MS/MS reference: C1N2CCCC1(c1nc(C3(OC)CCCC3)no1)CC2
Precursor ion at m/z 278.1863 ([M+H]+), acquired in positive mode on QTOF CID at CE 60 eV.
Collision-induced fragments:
Strong (> 30 %): 110.097	180.114. Medium (5–30 %): 67.055	68.050	69.009	77.039	79.055	80.050	81.058	81.071	82.066	91.055	94.066	95.073	96.082	99.081	108.082	151.087. Weak (≤ 5 %): 93.058	150.102.
